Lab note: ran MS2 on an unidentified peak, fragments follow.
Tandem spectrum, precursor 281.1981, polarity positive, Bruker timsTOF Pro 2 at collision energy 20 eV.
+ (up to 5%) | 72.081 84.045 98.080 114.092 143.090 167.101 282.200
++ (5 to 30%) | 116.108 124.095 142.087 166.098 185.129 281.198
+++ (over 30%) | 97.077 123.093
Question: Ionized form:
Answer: [M+H]+
Question: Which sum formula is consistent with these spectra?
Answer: C14H24N4O2
Question: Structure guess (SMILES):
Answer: Cc1c(C(C)NC(=O)N2CCCOC(C)C2)cnn1C
